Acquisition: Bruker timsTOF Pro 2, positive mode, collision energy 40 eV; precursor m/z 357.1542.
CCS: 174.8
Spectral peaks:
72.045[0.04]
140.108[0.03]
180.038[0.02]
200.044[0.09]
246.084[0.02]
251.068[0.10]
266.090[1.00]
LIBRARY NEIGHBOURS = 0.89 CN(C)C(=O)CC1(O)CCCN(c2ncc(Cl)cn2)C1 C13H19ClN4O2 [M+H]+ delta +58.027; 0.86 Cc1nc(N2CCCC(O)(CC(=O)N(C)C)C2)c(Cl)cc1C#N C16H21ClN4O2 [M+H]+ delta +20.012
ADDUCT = [M+H]+
FORMULA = C16H19F3N4O2
PRECURSOR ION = C16H20F3N4O2+
SMILES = CN(C)C(=O)CC1(O)CCCN(c2nc(C(F)(F)F)ccc2C#N)C1
